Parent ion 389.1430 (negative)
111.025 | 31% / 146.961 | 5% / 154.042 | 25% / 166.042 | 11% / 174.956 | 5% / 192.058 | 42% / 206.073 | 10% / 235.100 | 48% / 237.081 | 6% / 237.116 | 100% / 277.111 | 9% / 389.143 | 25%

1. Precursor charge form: [M-H]-
2. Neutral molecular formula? C19H20F2N4O3
3. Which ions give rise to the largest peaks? 237.116 C11H14FN4O-, 235.100 C11H12FN4O-, 192.058 C9H7FN3O-
4. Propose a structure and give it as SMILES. Cc1nc(N2CC3CN(C(=O)COc4ccccc4F)CC3C2)[nH]c(=O)c1F
5. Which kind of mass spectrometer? Orbitrap ID-X
6. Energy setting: NCE 45%
